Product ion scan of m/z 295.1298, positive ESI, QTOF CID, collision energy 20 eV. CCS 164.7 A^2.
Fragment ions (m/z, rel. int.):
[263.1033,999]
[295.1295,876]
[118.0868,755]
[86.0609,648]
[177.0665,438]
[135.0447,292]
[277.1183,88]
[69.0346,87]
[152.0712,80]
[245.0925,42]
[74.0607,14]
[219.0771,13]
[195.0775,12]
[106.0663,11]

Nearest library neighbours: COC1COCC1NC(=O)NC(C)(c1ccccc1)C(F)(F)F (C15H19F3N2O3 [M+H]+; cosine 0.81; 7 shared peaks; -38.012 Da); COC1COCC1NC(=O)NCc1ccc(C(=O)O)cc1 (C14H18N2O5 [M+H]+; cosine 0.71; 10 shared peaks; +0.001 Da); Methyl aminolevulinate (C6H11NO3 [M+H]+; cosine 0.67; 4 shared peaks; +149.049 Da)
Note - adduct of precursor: [M+H]+
Which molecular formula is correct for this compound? C14H18N2O5
Which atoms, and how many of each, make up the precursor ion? C14H19N2O5+
Fragment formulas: 263.1033 C13H15N2O4+; 118.0868 C5H12NO2+; 86.0609 C4H8NO+
Enter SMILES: COC1COCC1NC(=O)NCc1cccc(C(=O)O)c1
What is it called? rac-3-[({[(3R,4S)-4-methoxyoxolan-3-yl]carbamoyl}amino)methyl]benzoic acid
